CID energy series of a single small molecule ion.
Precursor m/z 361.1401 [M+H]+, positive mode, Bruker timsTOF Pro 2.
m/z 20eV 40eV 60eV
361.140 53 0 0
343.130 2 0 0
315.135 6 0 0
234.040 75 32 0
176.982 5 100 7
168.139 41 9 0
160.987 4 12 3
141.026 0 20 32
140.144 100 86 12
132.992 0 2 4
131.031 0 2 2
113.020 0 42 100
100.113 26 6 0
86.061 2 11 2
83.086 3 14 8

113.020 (C6H3F2+) becomes the base peak at high energy, while 140.144 (C9H18N+) holds that role at low energy.
{"fragments": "234.040 C9H10F2NO2S+; 176.982 C6H3F2O2S+; 168.139 C10H18NO+; 160.987 C6H3F2OS+; 140.144 C9H18N+; 113.020 C6H3F2+; 100.113 C6H14N+; 86.061 C4H8NO+", "formula": "C16H22F2N2O3S", "smiles": "CC(C)(NS(=O)(=O)c1ccc(F)c(F)c1)C(=O)NCC1CCCC1"}
